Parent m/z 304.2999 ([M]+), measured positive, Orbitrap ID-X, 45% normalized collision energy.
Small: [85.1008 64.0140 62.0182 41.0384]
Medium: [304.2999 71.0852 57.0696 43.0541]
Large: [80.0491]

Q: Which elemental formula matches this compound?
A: C21H38N+
Q: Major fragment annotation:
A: 80.0491 C5H6N+, 57.0696 C4H9+, 43.0541 C3H7+
Q: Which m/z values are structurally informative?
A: 57.0696 = butyl cation
Q: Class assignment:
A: Organoheterocyclic compounds > Pyridines and derivatives > Pyridinium derivatives
Q: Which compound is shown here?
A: Cetylpyridinium
Q: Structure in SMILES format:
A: CCCCCCCCCCCCCCCC[n+]1ccccc1
